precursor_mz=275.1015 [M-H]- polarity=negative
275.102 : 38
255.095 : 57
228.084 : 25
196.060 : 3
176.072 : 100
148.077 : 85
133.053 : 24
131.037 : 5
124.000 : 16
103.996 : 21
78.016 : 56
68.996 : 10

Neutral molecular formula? C12H15F3N2O2
Top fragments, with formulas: 255.095 C12H13F2N2O2-, 228.084 C11H12F2NO2-, 176.072 C10H10NO2-, 148.077 C9H10NO-, 78.016 C2H2F2N-
Key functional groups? methoxy, urea, benzene ring, trifluoromethyl
Structure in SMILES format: COCc1ccccc1CNC(=O)NCC(F)(F)F
Instrument: Bruker timsTOF Pro 2
Collision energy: stepped 20/40/60 eV
CCS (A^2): 159.3
